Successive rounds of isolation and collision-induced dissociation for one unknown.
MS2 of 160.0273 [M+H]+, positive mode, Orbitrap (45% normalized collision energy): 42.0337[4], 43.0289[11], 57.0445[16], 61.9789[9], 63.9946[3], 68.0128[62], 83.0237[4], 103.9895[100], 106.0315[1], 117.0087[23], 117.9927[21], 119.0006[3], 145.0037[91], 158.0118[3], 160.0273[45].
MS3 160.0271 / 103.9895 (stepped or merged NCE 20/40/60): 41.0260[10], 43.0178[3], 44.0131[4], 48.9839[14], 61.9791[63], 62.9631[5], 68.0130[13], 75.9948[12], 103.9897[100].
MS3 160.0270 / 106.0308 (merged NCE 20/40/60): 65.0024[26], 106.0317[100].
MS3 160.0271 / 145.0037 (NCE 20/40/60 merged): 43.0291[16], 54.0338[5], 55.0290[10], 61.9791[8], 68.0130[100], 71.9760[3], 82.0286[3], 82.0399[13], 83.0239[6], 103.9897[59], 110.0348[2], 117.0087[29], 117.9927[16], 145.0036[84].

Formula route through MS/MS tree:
C5H7ClN3O+, minus C2H4N2 gives C3H3ClNO+
C5H7ClN3O+, minus CH3 gives C4H4ClN3O+
1. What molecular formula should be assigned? C5H6ClN3O
2. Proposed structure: COc1cc(Cl)nnc1N
3. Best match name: 6-Chloro-4-methoxypyridazin-3-amine
